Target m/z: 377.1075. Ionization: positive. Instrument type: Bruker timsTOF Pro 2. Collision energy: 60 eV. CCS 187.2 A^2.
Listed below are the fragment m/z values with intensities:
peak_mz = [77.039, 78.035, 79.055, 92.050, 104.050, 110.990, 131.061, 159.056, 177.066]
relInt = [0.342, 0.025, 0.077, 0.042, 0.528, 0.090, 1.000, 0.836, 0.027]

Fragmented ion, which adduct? [M+H]+. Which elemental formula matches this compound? C20H16N4O2S. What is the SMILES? Cc1ccn2cc(C(=O)Nc3cccc(NC(=O)c4cccs4)c3)nc2c1.
